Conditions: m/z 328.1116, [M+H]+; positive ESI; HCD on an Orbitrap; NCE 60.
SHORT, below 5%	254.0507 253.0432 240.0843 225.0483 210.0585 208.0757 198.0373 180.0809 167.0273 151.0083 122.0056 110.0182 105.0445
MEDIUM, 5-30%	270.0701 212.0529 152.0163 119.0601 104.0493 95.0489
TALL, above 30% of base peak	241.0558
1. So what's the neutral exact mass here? 327.1041
2. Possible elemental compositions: C17H17N3O2S (+0.5 ppm), C12H20F2NO5P (-1.2 ppm), C10H17N9S2 (-1.6 ppm), C14H21ClF3NS (+2.4 ppm), C8H17F4N3O6 (-3.1 ppm); 28 CHNOPSFCl formulas within 5 ppm
3. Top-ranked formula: C17H17N3O2S
4. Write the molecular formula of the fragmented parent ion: C17H18N3O2S+
5. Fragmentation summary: 270.0701 C14H12N3OS+; 253.0432 C14H9N2OS+
6. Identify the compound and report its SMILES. CC1(C)Cc2c(sc3nc(-c4ccccc4)n(N)c(=O)c23)CO1
7. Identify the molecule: 3-amino-6,6-dimethyl-2-phenyl-3,5,6,8-tetrahydro-4H-pyrano[4',3':4,5]thieno[2,3-d]pyrimidin-4-one
